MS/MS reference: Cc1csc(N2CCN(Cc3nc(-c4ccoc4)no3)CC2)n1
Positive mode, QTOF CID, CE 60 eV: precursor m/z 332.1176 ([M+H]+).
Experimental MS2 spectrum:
x:167.064 ab:246 annotation:C8H11N2S+, x:166.043 ab:56 annotation:C7H8N3S+, x:153.048 ab:85 annotation:C7H9N2S+, x:152.042 ab:40 annotation:C7H8N2S+, x:143.044 ab:54, x:141.048 ab:999 annotation:C6H9N2S+, x:139.033 ab:119 annotation:C6H7N2S+, x:127.033 ab:173 annotation:C5H7N2S+, x:125.017 ab:110 annotation:C5H5N2S+, x:115.033 ab:337 annotation:C4H7N2S+, x:114.037 ab:272, x:114.025 ab:52 annotation:C4H6N2S+, x:113.029 ab:46, x:100.021 ab:112 annotation:C4H6NS+, x:97.076 ab:36 annotation:C5H9N2+, x:88.021 ab:89, x:82.065 ab:312 annotation:C5H8N+, x:80.050 ab:269 annotation:C5H6N+, x:73.011 ab:249, x:67.042 ab:81 annotation:C4H5N+
CCS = 180.1
